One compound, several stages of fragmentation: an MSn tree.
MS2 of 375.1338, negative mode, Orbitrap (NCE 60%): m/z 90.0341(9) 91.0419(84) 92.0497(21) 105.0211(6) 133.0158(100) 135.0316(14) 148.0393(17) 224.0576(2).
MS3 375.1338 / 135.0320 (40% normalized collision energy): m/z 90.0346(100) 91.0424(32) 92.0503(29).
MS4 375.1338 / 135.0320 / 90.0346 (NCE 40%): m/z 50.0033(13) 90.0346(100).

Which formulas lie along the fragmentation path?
C22H19N2O4-, minus C15H14NO2 gives C7H5NO2-, minus CHO2 gives C6H4N-
adduct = [M-H]-
formula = C22H20N2O4
smiles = COc1cccc(C=NNc2ccccc2C(=O)O)c1OCc1ccccc1
